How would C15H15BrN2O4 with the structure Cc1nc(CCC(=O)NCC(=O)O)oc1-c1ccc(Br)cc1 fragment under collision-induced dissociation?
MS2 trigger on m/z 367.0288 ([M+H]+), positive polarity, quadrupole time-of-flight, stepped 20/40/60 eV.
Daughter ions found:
102.0470;21 | 116.0629;7 | 180.9652;100 | 194.9808;3 | 249.9869;31 C11H9BrNO+ | 291.9975;62 C13H11BrNO2+ | 367.0293;31 C15H16BrN2O4+
